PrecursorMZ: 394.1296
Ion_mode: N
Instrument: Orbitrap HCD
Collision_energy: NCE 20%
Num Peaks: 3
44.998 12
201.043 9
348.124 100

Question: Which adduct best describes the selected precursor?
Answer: [M+HCOO]-
Question: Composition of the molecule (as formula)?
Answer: C21H19NO4
Question: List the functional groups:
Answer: amide, ketone, benzene ring, furan
Question: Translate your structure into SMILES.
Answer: Cc1ccc(C(=O)C(C)Oc2cccc(NC(=O)c3ccco3)c2)cc1
